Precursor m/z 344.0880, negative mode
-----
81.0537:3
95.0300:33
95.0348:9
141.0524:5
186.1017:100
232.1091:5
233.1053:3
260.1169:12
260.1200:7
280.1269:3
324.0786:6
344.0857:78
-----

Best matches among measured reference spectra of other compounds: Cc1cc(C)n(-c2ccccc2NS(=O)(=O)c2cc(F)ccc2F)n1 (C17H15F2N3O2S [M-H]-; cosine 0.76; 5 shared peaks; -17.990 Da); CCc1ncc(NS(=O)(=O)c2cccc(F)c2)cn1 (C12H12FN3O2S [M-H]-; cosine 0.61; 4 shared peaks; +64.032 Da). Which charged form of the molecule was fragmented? [M-H]-. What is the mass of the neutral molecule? 345.0947. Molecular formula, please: C17H16FN3O2S. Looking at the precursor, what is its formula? C17H15FN3O2S-. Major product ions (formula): 324.0786 C17H14N3O2S-; 186.1017 C11H12N3-; 95.0300 C6H4F-. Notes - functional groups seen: aniline nitrogen, sulfonamide, benzene ring, pyrazole, aryl fluoride. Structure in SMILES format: Cc1cc(C)n(-c2ccccc2NS(=O)(=O)c2ccccc2F)n1. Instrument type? Bruker timsTOF Pro 2. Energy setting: 40 eV. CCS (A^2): 176.2.
